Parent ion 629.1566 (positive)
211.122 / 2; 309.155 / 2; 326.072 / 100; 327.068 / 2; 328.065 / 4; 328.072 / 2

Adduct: [2M+Na]+
Formula: C15H14FN3OS
Instrument: Bruker timsTOF Pro 2
Collision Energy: 20/40/60 eV combined
Ccs: 237.2
